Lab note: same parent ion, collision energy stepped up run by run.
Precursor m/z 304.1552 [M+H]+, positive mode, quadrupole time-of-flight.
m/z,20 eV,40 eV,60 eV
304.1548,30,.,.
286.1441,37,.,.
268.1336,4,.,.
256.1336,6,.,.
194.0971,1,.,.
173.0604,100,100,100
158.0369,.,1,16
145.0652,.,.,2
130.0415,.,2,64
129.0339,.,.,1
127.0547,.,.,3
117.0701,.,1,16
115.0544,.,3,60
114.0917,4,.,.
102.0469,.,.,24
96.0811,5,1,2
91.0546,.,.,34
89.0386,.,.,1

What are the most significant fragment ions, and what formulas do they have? 286.1441 C17H20NO3+, 173.0604 C11H9O2+, 158.0369 C10H6O2+, 130.0415 C9H6O+, 117.0701 C9H9+, 115.0544 C9H7+, 102.0469 C8H6+, 91.0546 C7H7+
What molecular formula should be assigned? C17H21NO4
Canonical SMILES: CCc1ccc2occ(C(=O)N3CCCC(O)(CO)C3)c2c1
